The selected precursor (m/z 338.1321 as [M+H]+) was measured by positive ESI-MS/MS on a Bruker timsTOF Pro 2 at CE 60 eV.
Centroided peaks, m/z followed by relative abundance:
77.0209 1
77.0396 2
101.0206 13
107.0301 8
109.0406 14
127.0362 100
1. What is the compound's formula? C16H17F2N3O3
2. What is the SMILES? COC(=O)CCN(Cc1ccc(F)c(F)c1)C(=O)c1cc(C)n[nH]1
